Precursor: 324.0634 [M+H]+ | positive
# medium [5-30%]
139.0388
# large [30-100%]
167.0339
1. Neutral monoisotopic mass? 323.0561
2. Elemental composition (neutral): C15H14ClNO5
3. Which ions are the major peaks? 167.0339 C8H7O4+, 139.0388 C7H7O3+
4. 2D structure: COc1ccc(Cl)cc1NC(=O)COc1c(C)occc1=O
5. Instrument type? Orbitrap ID-X
6. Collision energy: NCE 20%
